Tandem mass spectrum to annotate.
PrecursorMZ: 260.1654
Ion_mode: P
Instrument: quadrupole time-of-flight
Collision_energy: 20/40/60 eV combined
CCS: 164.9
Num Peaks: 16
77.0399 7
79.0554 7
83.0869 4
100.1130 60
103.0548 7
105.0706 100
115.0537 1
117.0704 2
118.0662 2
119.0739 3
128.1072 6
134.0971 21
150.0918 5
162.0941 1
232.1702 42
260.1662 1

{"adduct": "[M+H-H2O]+", "neutral_mass": "277.1678", "precursor_ion": "C16H22NO2+", "fragments": "232.1702 C15H22NO+, 134.0971 C9H12N+, 105.0706 C8H9+, 100.1130 C6H14N+, 77.0399 C6H5+", "neutral_losses": "CO (carbon monoxide) to 232.1702", "diagnostic_ions": "77.0399 = phenyl", "formula": "C16H23NO3", "rdbe": "6", "groups": "carboxylic acid; amide; benzene ring", "smiles": "CCC(CC)(CNC(=O)Cc1ccc(C)cc1)C(=O)O", "name": "2-ethyl-2-{[2-(4-methylphenyl)acetamido]methyl}butanoic acid"}
